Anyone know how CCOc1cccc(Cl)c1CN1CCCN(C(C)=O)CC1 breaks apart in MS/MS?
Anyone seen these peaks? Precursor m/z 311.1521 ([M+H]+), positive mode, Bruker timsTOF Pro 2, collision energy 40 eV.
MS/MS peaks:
> 30 % at m/z 105.0704 [C8H9+] 125.0160 [C7H6Cl+] 134.0732 141.0107 [C7H6ClO+] 169.0419 [C9H10ClO+].
5–30 % at m/z 77.0395 [C6H5+] 116.0622 [C9H8+] 133.0655 [C9H9O+] 141.0472 [C8H10Cl+] 151.0319 [C9H8Cl+].
≤ 5 % at m/z 79.0546 [C6H7+] 89.0395 [C7H5+] 99.0003 [C5H4Cl+] 103.0551 [C8H7+] 113.0157 [C6H6Cl+] 115.0550 [C9H7+].
